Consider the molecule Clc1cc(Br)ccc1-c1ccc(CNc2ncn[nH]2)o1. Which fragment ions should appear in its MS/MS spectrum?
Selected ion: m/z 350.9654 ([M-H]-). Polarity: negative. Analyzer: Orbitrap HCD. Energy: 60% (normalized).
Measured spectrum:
41.0027|0.20 65.0138|0.11 78.9181|0.74 [Br-]
82.0277|1.00 [C2H2N4-] 83.0354|0.35 [C2H3N4-] 93.0198|0.37
109.0510|0.16 119.0353|0.18 133.0509|0.11 [C6H5N4-]
161.0456|0.60 [C7H5N4O-]
